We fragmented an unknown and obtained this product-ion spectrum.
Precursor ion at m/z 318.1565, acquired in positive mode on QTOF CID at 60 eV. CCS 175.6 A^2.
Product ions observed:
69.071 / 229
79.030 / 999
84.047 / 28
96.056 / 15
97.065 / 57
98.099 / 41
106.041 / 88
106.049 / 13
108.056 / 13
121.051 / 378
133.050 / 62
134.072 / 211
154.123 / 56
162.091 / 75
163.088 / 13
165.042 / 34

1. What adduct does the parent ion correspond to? [M+H]+
2. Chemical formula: C15H19N5O3
3. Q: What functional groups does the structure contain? amide, pyrimidine
4. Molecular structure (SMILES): O=C(NCCCn1c(-c2ncccn2)noc1=O)C1CCCC1
